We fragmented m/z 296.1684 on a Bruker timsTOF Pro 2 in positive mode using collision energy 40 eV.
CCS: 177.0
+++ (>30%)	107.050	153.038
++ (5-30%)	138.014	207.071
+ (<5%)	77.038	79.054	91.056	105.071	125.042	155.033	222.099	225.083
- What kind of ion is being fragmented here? [M+H]+
- From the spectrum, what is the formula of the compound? C16H25NO2S
- What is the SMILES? CC1(C)OC(C)(C)CC1NCc1ccc(S(C)=O)cc1
